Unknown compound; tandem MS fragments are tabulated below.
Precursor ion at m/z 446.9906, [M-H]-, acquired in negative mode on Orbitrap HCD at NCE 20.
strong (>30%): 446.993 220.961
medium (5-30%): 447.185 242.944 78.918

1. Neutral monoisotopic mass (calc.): 447.9980
2. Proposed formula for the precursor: C20H16BrO5S-
3. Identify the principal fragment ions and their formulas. 78.918 Br-
4. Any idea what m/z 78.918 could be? Br-
5. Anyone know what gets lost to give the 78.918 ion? C20H16O5S
6. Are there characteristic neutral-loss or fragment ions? 78.918 = bromide
7. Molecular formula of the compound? C20H17BrO5S
8. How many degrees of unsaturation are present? 12
9. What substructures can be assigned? sulfone; ketone; methoxy; benzene ring; aryl bromide
10. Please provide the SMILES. COc1ccc(C(=O)CS(=O)(=O)c2ccc(Br)c3ccccc23)cc1OC
